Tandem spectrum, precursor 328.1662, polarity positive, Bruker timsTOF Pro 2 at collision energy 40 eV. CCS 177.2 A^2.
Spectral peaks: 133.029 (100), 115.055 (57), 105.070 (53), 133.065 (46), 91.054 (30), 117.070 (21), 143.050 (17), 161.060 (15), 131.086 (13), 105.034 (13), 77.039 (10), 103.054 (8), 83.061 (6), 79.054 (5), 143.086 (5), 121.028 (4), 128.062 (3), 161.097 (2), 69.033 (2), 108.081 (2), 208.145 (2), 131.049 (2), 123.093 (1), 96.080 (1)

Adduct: [M+H]+
Candidate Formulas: C13H24F3N3OS (-0.9 ppm), C18H21N3O3 (+1.9 ppm), C13H21F4N3O2 (+5.9 ppm); 36 CHNOPSFCl formulas within 10 ppm
Formula: C18H21N3O3
Smiles: Cc1cnn(C2C(O)CC2NC(=O)c2ccccc2OC2CC2)c1
